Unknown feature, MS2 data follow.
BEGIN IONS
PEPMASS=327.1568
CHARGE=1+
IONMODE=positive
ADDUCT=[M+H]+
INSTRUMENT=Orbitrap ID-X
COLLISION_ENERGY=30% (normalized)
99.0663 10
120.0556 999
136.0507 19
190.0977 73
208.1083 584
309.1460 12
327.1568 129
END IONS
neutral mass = 326.1491
precursor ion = C16H19N6O2+
fragments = 208.1083 C10H14N3O2+; 190.0977 C10H12N3O+; 120.0556 C6H6N3+
formula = C16H18N6O2
rdbe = 11
groups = amide, imidazole, pyrazole
smiles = Cn1nc(C2CCCOC2)cc1NC(=O)c1nccn2ccnc12
